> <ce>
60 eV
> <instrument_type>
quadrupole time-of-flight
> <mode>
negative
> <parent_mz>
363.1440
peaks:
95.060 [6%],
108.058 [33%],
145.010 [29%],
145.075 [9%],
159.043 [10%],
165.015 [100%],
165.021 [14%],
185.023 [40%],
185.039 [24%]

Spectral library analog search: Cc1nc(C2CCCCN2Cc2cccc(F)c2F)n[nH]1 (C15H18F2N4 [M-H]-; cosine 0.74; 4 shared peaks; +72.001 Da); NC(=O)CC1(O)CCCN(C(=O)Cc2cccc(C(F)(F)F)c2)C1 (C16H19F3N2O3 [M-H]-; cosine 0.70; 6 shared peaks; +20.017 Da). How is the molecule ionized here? [M-H]-. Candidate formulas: C18H19F3N4O (+0.5 ppm), C8H20F4N10S (-4.5 ppm), C14H25ClF4N2O2 (-7.7 ppm), C16H27ClFN2O2P (+8.3 ppm); 81 CHNOPSFCl formulas within 10 ppm. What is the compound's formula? C18H19F3N4O. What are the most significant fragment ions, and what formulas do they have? 185.023 C9H4F3O-, 159.043 C8H6F3-, 145.010 C9H2FO-. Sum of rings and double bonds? 10. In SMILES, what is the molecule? Cc1nccc(N2CCN(C(=O)Cc3cccc(C(F)(F)F)c3)CC2)n1.
